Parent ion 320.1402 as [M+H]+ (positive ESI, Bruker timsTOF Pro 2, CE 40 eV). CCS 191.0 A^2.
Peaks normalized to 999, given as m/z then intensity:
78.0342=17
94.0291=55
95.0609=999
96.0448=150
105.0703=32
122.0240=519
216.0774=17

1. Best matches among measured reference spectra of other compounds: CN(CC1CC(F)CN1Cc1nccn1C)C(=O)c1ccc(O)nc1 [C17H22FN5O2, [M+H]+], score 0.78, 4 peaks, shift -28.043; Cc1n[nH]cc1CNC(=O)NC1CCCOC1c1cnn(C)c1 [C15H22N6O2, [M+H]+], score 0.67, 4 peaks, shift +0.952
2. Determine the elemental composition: C19H17N3O2
3. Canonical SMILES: CC(Oc1ccc(C(=O)Nc2ccncc2)cn1)c1ccccc1
4. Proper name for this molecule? 6-(1-phenylethoxy)-N-(pyridin-4-yl)pyridine-3-carboxamide
